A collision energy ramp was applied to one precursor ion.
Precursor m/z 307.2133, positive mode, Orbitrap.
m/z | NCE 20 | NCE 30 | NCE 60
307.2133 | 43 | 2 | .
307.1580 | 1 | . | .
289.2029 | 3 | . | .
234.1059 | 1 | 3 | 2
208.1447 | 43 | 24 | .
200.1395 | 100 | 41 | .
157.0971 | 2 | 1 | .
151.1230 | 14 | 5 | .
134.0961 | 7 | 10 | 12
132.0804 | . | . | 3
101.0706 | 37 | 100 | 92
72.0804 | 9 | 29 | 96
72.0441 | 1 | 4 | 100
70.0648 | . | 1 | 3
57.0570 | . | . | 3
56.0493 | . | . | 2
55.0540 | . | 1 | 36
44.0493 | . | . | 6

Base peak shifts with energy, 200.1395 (C9H18N3O2+) first, then 72.0441 (C3H6NO+) at the top of the ramp.
1. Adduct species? [M+H]+
2. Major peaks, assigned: 208.1447 C11H18N3O+; 200.1395 C9H18N3O2+; 151.1230 C9H15N2+; 134.0961 C9H12N+; 101.0706 C4H9N2O+; 72.0804 C4H10N+; 72.0441 C3H6NO+; 55.0540 C4H7+
3. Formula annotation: C16H26N4O2
4. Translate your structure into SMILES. CC(C)C(N)C(=O)NCC(=O)NCCN(C)c1ccccc1
